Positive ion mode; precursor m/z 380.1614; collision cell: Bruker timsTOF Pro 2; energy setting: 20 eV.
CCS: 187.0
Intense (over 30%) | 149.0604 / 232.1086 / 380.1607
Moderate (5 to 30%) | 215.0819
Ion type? [M+H]+
Formula, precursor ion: C21H22N3O4+
Which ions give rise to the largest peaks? 232.1086 C12H14N3O2+, 215.0819 C12H11N2O2+, 149.0604 C9H9O2+
Peak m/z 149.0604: C9H9O2+
Empirical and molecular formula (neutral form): C21H21N3O4
SMILES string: CC(NC(=O)CCCc1nc2ccccc2c(=O)[nH]1)c1ccc2c(c1)OCO2
